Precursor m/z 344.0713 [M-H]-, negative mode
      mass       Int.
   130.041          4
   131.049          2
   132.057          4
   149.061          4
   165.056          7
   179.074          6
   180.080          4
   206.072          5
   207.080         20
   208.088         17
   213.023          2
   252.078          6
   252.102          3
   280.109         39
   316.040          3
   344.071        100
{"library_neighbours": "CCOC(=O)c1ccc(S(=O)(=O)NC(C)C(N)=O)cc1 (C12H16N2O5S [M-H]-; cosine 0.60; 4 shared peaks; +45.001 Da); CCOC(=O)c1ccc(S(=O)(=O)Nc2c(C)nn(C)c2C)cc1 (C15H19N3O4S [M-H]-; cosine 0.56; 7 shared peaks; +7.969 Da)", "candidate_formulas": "C16H15N3O4S (+0.7 ppm), C10H16N7O3PS (+3.7 ppm), C19H14F3NS (-3.9 ppm); 90 CHNOPSFCl formulas within 10 ppm", "formula": "C16H15N3O4S", "fragments": "149.061 C9H9O2-; 132.057 C7H6N3-; 130.041 C7H4N3-", "smiles": "CCOC(=O)c1ccc(S(=O)(=O)Nc2ccc3cn[nH]c3c2)cc1", "instrument": "Bruker timsTOF Pro 2", "collision_energy": "stepped 20/40/60 eV", "ccs": "183.9"}
